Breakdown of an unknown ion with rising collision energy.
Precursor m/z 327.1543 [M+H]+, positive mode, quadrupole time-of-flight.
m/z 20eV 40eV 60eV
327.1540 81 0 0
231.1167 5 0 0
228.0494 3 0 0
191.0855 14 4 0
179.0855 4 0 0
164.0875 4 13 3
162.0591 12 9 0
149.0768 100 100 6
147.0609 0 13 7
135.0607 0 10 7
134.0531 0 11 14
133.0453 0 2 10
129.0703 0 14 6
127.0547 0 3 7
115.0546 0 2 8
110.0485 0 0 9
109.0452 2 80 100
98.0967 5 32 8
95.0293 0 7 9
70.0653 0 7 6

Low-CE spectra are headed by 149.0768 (C10H10F+); high-CE spectra are headed by 109.0452 (C7H6F+).
1. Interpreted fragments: 164.0875 C10H11FN+; 162.0591 C6H12NO2S+; 149.0768 C10H10F+; 147.0609 C10H8F+; 135.0607 C9H8F+; 134.0531 C9H7F+; 129.0703 C10H9+; 109.0452 C7H6F+
2. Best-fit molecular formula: C16H23FN2O2S
3. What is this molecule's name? 1-{[2-(4-fluorophenyl)pyrrolidin-1-yl]sulfonyl}azepane
4. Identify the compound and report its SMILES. N1(S(=O)(=O)N2CCCC2c2ccc(F)cc2)CCCCCC1
